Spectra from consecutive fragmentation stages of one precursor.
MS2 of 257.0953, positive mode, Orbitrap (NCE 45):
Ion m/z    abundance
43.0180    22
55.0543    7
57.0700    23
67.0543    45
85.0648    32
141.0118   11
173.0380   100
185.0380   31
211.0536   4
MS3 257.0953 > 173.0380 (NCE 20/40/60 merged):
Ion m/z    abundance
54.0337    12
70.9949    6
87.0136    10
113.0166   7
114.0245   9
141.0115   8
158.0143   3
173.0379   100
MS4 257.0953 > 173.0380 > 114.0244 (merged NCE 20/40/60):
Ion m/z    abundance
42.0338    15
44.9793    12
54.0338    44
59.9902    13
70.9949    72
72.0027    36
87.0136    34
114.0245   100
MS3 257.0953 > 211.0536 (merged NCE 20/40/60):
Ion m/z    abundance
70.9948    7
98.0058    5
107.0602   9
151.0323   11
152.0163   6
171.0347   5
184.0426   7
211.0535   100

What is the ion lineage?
C11H17N2O3S+ -(C5H8O)-> C6H9N2O2S+ -(C2H3O2)-> C4H6N2S+
C11H17N2O3S+ -(C2H6O)-> C9H11N2O2S+
{"adduct": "[M+H]+", "formula": "C11H16N2O3S", "smiles": "C1CCC(CNc2nc(C)c(C(=O)OC)s2)O1"}
